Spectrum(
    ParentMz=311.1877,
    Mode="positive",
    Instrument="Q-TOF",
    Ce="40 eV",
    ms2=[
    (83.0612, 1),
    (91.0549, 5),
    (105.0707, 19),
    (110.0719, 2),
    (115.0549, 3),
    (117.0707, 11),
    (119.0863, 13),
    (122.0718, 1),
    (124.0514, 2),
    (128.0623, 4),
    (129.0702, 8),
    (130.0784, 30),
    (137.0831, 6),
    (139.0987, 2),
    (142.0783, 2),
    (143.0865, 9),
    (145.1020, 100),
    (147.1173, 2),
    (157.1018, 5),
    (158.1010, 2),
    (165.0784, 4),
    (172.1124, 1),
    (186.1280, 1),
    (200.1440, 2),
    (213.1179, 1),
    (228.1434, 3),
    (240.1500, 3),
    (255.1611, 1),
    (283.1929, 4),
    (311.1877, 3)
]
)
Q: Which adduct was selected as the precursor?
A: [M+H]+
Q: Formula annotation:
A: C18H22N4O
Q: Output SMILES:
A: Cc1cc(C)cc(C2(C(=O)N3CCn4nc(C)nc4C3)CC2)c1
